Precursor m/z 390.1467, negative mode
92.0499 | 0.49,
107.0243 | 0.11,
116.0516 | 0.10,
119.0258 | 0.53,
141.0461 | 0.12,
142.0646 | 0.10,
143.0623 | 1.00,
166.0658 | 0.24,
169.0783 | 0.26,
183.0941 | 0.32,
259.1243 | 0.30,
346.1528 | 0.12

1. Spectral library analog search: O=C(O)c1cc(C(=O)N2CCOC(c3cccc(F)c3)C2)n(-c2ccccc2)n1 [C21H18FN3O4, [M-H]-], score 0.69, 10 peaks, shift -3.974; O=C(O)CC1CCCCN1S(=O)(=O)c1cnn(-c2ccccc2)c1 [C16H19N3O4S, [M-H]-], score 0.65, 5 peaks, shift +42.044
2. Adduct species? [M-H]-
3. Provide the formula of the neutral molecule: C22H21N3O4
4. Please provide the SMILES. CC1(c2ccccc2)CN(C(=O)c2cc(C(=O)O)nn2-c2ccccc2)CCO1
5. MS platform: Bruker timsTOF Pro 2
6. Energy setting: 40 eV
7. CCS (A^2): 199.8
